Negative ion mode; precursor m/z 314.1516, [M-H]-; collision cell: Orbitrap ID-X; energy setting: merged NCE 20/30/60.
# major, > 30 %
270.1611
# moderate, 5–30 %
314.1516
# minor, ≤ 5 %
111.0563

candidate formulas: C12H24F3N3OS (-1.1 ppm), C11H27Cl2N5O (-1.2 ppm), C17H21N3O3 (+1.9 ppm), C14H28ClF2NS (-3.3 ppm); 16 CHNOPSFCl formulas within 5 ppm
formula: C17H21N3O3
neutral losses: CO2 (carbon dioxide) to 270.1611
smiles: N1(c2ccccc2)CCCC(N(C)Cc2nc(C(=O)O)co2)C1
